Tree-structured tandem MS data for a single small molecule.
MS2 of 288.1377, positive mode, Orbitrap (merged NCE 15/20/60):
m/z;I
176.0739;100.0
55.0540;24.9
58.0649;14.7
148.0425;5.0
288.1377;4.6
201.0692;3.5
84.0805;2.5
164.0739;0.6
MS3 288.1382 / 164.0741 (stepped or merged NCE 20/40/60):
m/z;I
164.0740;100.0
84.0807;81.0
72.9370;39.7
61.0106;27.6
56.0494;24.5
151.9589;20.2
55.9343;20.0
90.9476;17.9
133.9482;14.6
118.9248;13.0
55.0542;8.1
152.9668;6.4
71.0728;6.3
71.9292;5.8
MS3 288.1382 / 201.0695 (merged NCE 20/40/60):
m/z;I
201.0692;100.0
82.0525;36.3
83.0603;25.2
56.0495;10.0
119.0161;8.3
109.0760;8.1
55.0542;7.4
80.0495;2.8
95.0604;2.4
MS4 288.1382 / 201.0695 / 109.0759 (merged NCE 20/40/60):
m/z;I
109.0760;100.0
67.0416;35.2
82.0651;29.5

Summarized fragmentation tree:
C12H22N3O3S+, minus C6H8N2O gives C6H14NO2S+
Which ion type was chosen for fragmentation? [M+H]+
Predicted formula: C12H21N3O3S
Any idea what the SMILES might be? CCCc1nc(CN(CC)C2CCS(=O)(=O)C2)no1
